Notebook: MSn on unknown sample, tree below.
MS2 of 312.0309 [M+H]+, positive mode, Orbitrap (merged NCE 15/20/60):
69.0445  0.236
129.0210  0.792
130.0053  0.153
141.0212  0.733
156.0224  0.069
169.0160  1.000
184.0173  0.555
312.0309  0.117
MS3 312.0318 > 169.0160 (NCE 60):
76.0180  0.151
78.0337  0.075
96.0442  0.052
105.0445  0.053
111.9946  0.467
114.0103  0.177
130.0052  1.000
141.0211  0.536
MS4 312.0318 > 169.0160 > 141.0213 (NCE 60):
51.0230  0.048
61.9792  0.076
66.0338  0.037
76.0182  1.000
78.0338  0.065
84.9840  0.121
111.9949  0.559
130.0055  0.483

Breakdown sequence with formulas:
C11H11ClN5O2S+ -(C4H5N3OS)-> C7H6ClN2O+ -(CO)-> C6H6ClN2+
Q: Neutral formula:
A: C11H10ClN5O2S
Q: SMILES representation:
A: C(=O)(CSc1nc(=O)c(C)n[nH]1)Nc1ccc(Cl)cn1
